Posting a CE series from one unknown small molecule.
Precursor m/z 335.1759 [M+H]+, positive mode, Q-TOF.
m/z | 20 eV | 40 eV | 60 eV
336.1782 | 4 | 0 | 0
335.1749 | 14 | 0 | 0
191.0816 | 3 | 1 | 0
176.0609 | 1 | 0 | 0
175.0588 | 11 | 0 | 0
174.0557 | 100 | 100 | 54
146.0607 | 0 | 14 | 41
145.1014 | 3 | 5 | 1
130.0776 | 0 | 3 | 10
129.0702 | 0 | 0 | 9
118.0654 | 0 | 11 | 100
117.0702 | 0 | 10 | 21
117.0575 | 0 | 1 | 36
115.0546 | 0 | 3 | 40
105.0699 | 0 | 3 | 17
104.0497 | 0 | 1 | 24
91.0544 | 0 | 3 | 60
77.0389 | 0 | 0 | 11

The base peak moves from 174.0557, C10H8NO2+, at the lowest energy to 118.0654, C8H8N+, at the highest.
FRAGMENTS: 174.0557 C10H8NO2+, 146.0607 C9H8NO+, 130.0776 C10H10+, 118.0654 C8H8N+, 117.0702 C9H9+, 117.0575 C8H7N+, 115.0546 C9H7+, 105.0699 C8H9+
FORMULA: C21H22N2O2
SMILES: Cc1ccccc1C1(CNC(=O)c2ccc3c(c2)CCC(=O)N3)CC1
